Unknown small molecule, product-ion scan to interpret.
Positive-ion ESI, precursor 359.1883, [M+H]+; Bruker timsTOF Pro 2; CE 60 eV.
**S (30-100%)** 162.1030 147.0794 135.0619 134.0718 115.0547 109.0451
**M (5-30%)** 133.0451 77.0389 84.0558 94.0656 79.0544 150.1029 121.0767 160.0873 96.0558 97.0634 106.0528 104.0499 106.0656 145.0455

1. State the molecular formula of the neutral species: C19H23FN4O2
2. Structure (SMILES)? Cc1nnc(C2CC(O)C(CNC(=O)CC=Cc3ccccc3F)C2)[nH]1
